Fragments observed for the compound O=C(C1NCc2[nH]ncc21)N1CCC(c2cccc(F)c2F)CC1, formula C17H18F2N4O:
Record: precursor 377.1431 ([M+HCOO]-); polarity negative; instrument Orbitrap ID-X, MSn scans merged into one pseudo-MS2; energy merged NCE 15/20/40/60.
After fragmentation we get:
# tall
331.138 [C17H17F2N4O-] 106.041 [C5H4N3-] 44.998
# medium
89.024 65.014 [C3HN2-]
# short
134.036 [C6H4N3O-] 96.045 [C5H6NO-] 78.035 [C5H4N-]
